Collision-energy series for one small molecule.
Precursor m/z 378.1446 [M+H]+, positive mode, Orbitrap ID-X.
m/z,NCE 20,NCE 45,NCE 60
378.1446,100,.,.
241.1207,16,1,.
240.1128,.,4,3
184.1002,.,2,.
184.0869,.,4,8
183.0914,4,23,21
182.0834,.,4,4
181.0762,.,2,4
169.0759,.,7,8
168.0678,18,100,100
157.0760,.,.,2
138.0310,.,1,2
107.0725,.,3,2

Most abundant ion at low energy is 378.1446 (C21H20N3O4+); at high energy it is 168.0678 (C11H8N2+).
{"formula": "C21H19N3O4", "smiles": "CC(Oc1ccc2c(c1)OCO2)C(=O)NCc1cccnc1-c1ccncc1"}
